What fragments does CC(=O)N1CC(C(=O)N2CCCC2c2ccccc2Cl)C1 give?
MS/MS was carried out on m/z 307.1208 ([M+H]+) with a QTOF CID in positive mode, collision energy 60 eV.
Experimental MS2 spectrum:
89.040 5 C7H5+
99.001 3
102.047 2 C8H6+
103.055 3 C8H7+
115.055 55 C9H7+
125.016 93 C7H6Cl+
127.055 20 C10H7+
128.063 51 C10H8+
129.071 100 C10H9+
130.079 95 C10H10+
137.016 5 C8H6Cl+
150.024 3 C9H7Cl+
165.047 14 C10H10Cl+
CCS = 173.8
